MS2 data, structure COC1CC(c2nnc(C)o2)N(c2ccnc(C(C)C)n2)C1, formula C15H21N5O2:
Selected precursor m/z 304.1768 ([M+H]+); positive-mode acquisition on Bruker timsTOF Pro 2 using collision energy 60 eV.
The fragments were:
strong (>30%): 95.061 107.061 121.071 122.082 148.051 149.058 150.103 162.103 164.082 172.087 188.119
medium (5-30%): 92.050 110.048 119.061 173.094
